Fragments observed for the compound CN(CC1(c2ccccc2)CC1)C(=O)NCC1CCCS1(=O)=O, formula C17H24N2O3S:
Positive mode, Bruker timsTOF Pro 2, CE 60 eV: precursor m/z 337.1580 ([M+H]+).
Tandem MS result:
strong (>30%): 91.055 [C7H7+] 103.055 [C8H7+] 131.081
medium (5-30%): 115.055 [C9H7+] 116.063 [C9H8+] 128.063 [C10H8+] 129.070 [C10H9+] 130.067 132.082 [C9H10N+] 133.089 [C9H11N+] 144.082 [C10H10N+] 158.061 [C10H8NO+] 159.068 [C10H9NO+] 160.076 [C10H10NO+] 172.077 [C11H10NO+] 173.084 [C11H11NO+]
weak (<5%): 77.039 [C6H5+] 118.065 119.073 188.108 [C12H14NO+]
Collision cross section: 171.1
